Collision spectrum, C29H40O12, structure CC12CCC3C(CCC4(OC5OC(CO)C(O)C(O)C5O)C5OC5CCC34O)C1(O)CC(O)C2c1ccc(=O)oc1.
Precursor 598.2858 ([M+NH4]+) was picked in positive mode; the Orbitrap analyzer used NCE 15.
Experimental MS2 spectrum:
365.1742 <79> / 383.1860 <244> / 401.1963 <389> / 419.2068 <1000> / 581.2600 <311>
